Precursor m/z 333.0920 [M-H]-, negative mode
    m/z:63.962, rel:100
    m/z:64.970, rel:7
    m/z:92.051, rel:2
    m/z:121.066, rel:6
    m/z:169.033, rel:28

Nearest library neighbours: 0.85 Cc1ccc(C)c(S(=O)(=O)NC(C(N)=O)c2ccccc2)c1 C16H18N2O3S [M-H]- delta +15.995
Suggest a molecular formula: C16H18N2O4S
Composition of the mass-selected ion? C16H17N2O4S-
Peak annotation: 169.033 C8H9O2S-; 64.970 HO2S-; 63.962 O2S-
Structure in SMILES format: OC(=O)CN(Cc1cccnc1)S(=O)(=O)c1ccccc1CC
MS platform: Orbitrap ID-X
Energy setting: NCE 60%
